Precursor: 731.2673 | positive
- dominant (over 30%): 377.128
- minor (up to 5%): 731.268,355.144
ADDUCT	[2M+Na]+
FORMULA	C20H19FN2O3
INSTRUMENT	Bruker timsTOF Pro 2
COLLISION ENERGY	20 eV
CCS	261.6
